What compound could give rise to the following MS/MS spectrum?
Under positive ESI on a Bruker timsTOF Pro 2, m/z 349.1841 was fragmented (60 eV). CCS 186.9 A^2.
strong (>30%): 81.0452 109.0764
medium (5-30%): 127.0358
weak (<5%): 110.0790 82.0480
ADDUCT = [M+H]+
NEUTRAL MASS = 348.1762
PRECURSOR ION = C18H23F2N4O+
FRAGMENTS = 127.0358 C7H5F2+; 109.0764 C6H9N2+; 81.0452 C4H5N2+
FORMULA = C18H22F2N4O
RDBE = 9
GROUPS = lactam; secondary amine; benzene ring; pyrazole; aryl fluoride
SMILES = CCn1cc(CNC2CCCN(Cc3ccc(F)cc3F)C2=O)cn1
NAME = 1-[(2,4-difluorophenyl)methyl]-3-{[(1-ethyl-1H-pyrazol-4-yl)methyl]amino}piperidin-2-one
